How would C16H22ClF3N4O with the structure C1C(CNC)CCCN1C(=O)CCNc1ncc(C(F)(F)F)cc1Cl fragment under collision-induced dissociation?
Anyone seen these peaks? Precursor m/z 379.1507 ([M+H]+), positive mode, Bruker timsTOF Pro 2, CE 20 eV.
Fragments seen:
379.152;1.000 / 359.145;0.042 / 339.140;0.297 / 319.133;0.055 / 251.020;0.485 / 209.009;0.050 / 183.150;0.163 / 152.108;0.034 / 129.139;0.495 / 98.097;0.029
Collision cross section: 178.6
